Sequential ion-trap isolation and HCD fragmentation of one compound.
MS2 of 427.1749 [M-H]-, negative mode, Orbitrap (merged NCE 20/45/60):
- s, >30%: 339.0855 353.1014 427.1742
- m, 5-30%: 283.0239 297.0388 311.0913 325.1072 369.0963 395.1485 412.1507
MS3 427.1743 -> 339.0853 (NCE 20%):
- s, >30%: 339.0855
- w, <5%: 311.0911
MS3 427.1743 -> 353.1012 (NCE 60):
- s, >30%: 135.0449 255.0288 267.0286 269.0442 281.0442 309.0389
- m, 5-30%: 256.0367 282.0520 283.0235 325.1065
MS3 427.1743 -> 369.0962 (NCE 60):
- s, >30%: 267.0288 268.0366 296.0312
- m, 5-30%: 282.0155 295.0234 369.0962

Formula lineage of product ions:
C24H27O7- -(C5H12O)-> C19H15O6-
C24H27O7- -(C4H10O)-> C20H17O6-
C24H27O7- -(C4H10)-> C20H17O7-
Suggest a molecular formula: C24H28O7. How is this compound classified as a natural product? Shikimates and Phenylpropanoids > Xanthones. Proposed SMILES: COc1c(O)cc2oc3cc(O)c(CC=C(C)C)c(O)c3c(=O)c2c1CCC(C)(C)O. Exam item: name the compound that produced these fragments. Garcinone d.
